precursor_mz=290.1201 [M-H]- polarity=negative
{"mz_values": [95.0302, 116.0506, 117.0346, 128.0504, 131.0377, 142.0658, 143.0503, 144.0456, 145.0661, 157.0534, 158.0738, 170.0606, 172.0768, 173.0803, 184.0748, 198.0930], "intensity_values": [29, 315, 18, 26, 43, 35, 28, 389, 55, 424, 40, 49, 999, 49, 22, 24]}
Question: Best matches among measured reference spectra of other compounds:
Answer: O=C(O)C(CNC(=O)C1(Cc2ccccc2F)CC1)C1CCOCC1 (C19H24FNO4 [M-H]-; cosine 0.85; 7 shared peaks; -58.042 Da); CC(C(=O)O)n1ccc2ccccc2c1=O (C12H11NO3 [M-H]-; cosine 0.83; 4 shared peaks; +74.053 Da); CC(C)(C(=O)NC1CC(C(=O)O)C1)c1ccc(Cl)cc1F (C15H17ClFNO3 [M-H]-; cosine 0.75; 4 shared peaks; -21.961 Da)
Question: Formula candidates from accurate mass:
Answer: C7H20F2N5O3P (+0.7 ppm), C16H18FNO3 (+1.0 ppm), C14H20F3NS (+1.8 ppm), C13H19F2NO4 (-2.9 ppm); 22 CHNOPSFCl formulas within 10 ppm
Question: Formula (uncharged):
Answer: C16H18FNO3
Question: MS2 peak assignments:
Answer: 172.0768 C11H10NO-; 157.0534 C10H7NO-; 145.0661 C10H9O-; 144.0456 C9H6NO-; 116.0506 C8H6N-
Question: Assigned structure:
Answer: O=C(O)C1CCN(C(=O)C2(Cc3ccccc3F)CC2)C1
Question: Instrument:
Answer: Bruker timsTOF Pro 2
Question: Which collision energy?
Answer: 40 eV
Question: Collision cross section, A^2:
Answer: 178.4
